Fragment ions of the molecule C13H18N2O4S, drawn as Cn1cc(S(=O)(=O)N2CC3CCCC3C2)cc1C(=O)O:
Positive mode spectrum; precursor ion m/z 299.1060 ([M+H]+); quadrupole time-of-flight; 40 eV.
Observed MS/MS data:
High [30-100%]:
140.0348,188.0018 [C6H6NO4S+]
Mid [5-30%]:
110.0968 [C7H12N+],124.0398 [C6H6NO2+]
